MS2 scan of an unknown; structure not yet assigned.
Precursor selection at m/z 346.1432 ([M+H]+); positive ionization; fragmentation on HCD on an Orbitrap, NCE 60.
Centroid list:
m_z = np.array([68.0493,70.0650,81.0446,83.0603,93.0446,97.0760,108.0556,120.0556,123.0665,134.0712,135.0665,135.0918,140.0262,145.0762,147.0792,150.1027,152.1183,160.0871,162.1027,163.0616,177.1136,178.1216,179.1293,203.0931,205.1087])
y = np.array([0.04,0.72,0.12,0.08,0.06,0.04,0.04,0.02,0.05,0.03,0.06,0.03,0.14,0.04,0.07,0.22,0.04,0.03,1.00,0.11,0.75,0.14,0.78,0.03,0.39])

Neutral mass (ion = [M+H]+): 346.1432 - 1.0073 = 345.1359 Da.
Within 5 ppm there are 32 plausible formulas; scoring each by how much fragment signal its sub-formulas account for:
C12H17F2N7O3 -0.5 ppm, 100%
C17H20ClN5O +0.8 ppm, 100%
C16H20N5O2P +1.3 ppm, 100%
Fragments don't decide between C17H20ClN5O and C12H17F2N7O3 here. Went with C17H20ClN5O (+0.8 ppm, RDBE 10).
Candidate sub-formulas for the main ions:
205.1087 C10H13N4O+, loss of C7H8ClN
179.1293 C9H15N4+, loss of C8H6ClNO
177.1136 C9H13N4+, loss of C8H8ClNO
163.0616 C7H7N4O+, loss of C10H14ClN
162.1027 C9H12N3+, loss of C8H9ClN2O
150.1027 C8H12N3+, loss of C9H9ClN2O
140.0262 C7H7ClN+, loss of C10H14N4O
81.0446 C4H5N2+, loss of C13H16ClN3O
70.0650 C4H8N+, loss of C13H13ClN4O; pyrrolinium (proline/pyrrolidine immonium)
Match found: C17H20ClN5O / Cc1ccc(NC(=O)NCc2ccnc(N3CCCC3)n2)c(Cl)c1
Alternative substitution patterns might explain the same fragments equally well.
